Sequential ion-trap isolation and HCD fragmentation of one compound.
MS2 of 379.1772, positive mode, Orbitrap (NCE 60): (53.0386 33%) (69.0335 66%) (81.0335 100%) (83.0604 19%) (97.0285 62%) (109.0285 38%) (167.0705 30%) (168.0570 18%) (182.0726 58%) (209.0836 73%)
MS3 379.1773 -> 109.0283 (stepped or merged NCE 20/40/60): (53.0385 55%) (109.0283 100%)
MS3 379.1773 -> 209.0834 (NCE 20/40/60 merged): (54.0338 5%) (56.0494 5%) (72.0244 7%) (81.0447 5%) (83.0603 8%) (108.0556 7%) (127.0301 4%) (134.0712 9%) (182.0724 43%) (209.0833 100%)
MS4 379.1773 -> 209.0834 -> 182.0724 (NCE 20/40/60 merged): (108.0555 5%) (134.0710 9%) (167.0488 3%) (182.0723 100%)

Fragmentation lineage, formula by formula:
C18H24FN4O4+ -(C12H19FN4O2)-> C6H5O2+
C18H24FN4O4+ -(C9H14O3)-> C9H10FN4O+ -(CHN)-> C8H9FN3O+
{"adduct": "[M+H]+", "formula": "C18H23FN4O4", "smiles": "Cc1nc(N2CCN(C(=O)c3ccc(COC(C)C)o3)CC2)[nH]c(=O)c1F"}
